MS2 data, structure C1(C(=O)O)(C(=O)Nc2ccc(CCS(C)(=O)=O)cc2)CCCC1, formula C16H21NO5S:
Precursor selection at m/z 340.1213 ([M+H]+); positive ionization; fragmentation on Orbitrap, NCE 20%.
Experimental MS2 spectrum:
200.0738 100
120.0807 18
322.1105 17
242.1174 9
304.1004 6
113.0596 5
67.0541 5
95.0490 4
